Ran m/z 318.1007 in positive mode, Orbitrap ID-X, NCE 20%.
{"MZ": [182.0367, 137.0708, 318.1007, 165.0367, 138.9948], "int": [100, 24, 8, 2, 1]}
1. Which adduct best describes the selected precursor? [M+H]+
2. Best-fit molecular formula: C16H16ClN3O2
3. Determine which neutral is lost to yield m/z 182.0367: C7H8N2O
4. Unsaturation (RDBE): 10
5. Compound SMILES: N(CCn1cnc(C2CC2)cc1=O)C(=O)c1ccc(Cl)cc1
